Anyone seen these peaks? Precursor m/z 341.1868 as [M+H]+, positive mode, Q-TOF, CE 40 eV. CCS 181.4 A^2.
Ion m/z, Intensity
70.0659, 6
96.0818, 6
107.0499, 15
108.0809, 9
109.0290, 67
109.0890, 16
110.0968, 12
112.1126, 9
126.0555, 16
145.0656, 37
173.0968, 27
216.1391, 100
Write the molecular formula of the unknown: C20H24N2O3
Structure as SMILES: c12ccccc1OC1(CCN(C)CC1)CC2NC(=O)c1ccc(C)o1
